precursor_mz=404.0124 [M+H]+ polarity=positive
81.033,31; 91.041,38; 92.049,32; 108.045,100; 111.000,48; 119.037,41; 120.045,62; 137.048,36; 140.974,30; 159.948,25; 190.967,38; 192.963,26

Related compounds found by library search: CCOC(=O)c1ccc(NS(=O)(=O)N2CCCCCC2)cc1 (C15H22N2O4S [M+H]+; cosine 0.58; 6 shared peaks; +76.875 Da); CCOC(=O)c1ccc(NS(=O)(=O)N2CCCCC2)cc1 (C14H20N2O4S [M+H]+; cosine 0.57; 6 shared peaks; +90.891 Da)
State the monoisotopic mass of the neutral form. 403.0048
Formula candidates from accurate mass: C16H15Cl2NO5S (+0.8 ppm), C14H14ClN3O5S2 (-3.0 ppm), C10H10ClF4N7S2 (-3.1 ppm), C19H4F2N5O2P (-4.8 ppm), C12H16Cl2F5NS2 (+7.4 ppm); 224 CHNOPSFCl formulas within 10 ppm
What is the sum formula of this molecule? C16H15Cl2NO5S
Molecular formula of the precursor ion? C16H16Cl2NO5S+
Which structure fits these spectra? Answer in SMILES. CCOC(=O)c1ccc(NS(=O)(=O)c2ccc(Cl)c(Cl)c2OC)cc1
Putative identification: ethyl 4-(3,4-dichloro-2-methoxybenzenesulfonamido)benzoate
Which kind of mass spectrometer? Bruker timsTOF Pro 2
Collision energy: 60 eV
CCS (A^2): 193.2
